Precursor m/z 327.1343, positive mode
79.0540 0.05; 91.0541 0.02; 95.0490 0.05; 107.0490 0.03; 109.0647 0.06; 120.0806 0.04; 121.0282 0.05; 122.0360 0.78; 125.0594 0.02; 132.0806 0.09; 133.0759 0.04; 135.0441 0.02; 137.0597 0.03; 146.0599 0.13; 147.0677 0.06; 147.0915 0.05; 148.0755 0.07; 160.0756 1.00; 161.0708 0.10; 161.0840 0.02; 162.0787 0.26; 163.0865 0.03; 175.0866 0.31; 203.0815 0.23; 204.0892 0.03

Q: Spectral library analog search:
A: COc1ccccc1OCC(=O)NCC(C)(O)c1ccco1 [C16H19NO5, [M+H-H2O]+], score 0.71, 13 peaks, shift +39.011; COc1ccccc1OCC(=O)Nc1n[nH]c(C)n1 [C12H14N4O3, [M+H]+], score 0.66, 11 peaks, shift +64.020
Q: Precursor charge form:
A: [M+H]+
Q: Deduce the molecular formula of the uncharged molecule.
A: C18H18N2O4
Q: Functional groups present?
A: amide, lactam, methoxy, benzene ring
Q: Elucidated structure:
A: COc1ccccc1OCC(=O)Nc1ccc2c(c1)CC(=O)N2C
Q: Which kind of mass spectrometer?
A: Orbitrap ID-X
Q: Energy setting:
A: NCE 60%
